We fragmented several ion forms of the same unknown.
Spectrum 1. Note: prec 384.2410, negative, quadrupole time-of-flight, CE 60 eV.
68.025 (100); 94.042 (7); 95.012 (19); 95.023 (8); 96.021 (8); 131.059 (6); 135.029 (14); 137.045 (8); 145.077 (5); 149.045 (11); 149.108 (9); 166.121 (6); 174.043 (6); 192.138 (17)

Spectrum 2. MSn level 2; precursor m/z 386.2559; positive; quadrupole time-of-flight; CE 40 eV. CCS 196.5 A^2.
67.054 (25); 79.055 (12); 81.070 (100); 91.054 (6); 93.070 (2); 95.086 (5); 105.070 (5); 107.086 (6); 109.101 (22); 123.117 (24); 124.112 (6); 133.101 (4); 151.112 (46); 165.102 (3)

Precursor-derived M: 385.2483 from 384.2410 as [M-H]-, 385.2486 from 386.2559 as [M+H]+.
{"formula": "C21H31N5O2", "fragments": "from the [M+H]+ precursor, 151.112 C10H15O+, 123.117 C9H15+, 109.101 C8H13+, 81.070 C6H9+, 67.054 C5H7+", "smiles": "O=C(NC1(C2CCN(C(=O)C3(C4CCCCC4)CC3)CC2)CC1)c1c[nH]nn1"}
